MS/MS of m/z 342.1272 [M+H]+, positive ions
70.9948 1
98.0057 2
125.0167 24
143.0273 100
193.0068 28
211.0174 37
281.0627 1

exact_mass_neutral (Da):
341.1198
Candidate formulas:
C18H19N3O2S (+0.4 ppm), C14H22ClF2NO4 (-1.8 ppm), C12H25Cl2N5S (-2.5 ppm), C9H19F4N3O6 (-3.2 ppm); 34 CHNOPSFCl formulas within 5 ppm
So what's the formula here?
C18H19N3O2S
SMILES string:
CCCCc1ccc(NC(=O)c2cnc3scc(C)n3c2=O)cc1
Instrument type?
Orbitrap ID-X
CE:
NCE 60
